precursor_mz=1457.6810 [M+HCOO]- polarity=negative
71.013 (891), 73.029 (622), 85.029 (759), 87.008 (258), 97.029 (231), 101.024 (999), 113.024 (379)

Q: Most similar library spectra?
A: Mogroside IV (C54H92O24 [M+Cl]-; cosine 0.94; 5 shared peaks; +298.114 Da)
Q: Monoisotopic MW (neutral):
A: 1412.6824
Q: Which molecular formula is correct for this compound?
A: C66H108O32
Q: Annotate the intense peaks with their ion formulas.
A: 113.024 C5H5O3-; 101.024 C4H5O3-; 85.029 C4H5O2-; 73.029 C3H5O2-; 71.013 C3H3O2-
Q: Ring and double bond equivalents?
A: 13
Q: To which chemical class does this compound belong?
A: Prenol lipids / Terpene glycosides
Q: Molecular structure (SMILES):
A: CC1OC(OC2C(CO)OC(OCC3OC(OC(=O)C45CCC(C)(C)CC4C4=CCC6C7(C)CCC(OC8OC(CO)C(O)C(OC9OC(CO)C(O)C(O)C9O)C8O)C(C)(C)C7CCC6(C)C4(C)CC5)C(O)C(O)C3O)C(O)C2O)C(O)C(O)C1OC1OC(CO)C(O)C(O)C1O
Q: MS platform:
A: Orbitrap ID-X
Q: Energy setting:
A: merged NCE 15/20/60
